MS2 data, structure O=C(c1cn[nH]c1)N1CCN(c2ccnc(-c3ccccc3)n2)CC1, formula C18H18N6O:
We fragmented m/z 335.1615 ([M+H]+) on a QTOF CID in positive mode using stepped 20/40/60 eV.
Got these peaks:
335.1631 100 C18H19N6O+
241.1452 24 C14H17N4+
198.1030 20 C12H12N3+
176.1187 2
172.0877 5 C10H10N3+
171.0903 3
164.0822 26 C8H10N3O+
155.0609 4 C10H7N2+
104.0500 2
95.0244 37 C4H3N2O+
